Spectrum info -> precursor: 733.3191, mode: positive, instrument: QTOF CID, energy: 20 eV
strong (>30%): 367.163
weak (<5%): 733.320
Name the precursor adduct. [2M+H]+
Assigned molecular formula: C19H21F3N2O2
Peak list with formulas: 367.163 C19H22F3N2O2+
Double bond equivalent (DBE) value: 9
